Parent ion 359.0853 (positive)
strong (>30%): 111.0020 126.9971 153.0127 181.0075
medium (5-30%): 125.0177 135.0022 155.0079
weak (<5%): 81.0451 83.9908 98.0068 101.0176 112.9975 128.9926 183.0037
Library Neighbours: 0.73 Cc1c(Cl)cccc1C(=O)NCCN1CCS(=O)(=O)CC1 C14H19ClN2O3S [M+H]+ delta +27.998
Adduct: [M+H]+
Formula: C21H14N2O2S
Precursor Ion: C21H15N2O2S+
Fragments: 181.0075 C7H5N2O2S+; 153.0127 C6H5N2OS+; 135.0022 C6H3N2S+; 126.9971 C4H3N2OS+; 125.0177 C5H5N2S+; 111.0020 C4H3N2S+; 101.0176 C3H5N2S+
Rdbe: 16
Smiles: O=C1C2C3c4ccccc4C(c4ccccc43)C2C(=O)N1c1nccs1
Instrument: Bruker timsTOF Pro 2
Collision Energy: 60 eV
Ccs: 176.7
